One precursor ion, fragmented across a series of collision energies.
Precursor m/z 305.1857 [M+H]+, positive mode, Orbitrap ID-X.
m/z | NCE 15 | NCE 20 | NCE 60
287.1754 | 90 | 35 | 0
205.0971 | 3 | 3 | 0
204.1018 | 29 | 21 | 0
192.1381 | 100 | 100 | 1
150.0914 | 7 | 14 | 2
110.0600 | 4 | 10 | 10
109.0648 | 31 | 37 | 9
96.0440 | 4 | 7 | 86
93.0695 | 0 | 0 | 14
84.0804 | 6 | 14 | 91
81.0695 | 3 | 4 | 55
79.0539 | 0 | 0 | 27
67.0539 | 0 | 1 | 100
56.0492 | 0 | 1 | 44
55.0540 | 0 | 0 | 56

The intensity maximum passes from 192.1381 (C12H18NO+) at low energy to 67.0539 (C5H7+) at high energy.
{"fragments": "287.1754 C17H23N2O2+, 204.1018 C12H14NO2+, 192.1381 C12H18NO+, 150.0914 C9H12NO+, 110.0600 C6H8NO+, 109.0648 C7H9O+, 96.0440 C5H6NO+, 93.0695 C7H9+", "formula": "C17H24N2O3", "smiles": "CC(O)(CC(=O)N1CCC(Oc2ccccn2)CC1)C1CC1"}
